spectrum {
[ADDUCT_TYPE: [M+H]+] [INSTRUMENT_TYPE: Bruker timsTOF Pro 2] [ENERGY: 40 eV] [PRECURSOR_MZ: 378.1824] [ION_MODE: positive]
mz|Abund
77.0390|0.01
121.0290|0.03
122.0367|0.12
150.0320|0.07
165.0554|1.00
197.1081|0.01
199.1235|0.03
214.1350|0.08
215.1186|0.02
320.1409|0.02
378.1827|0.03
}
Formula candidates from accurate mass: C10H26F2N7O4P (-0.2 ppm), C11H26ClF2N7O3 (-0.7 ppm), C22H23N3O3 (+3.1 ppm), C14H28ClN7OS (-3.5 ppm); 70 CHNOPSFCl formulas within 10 ppm. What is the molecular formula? C22H23N3O3. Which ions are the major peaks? 214.1350 C13H16N3+; 165.0554 C9H9O3+; 150.0320 C11H4N+. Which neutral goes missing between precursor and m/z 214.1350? C9H8O3. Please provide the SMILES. COc1cccc(C(=O)Nc2c(C)c(C3CC3)nn2-c2ccccc2)c1OC.
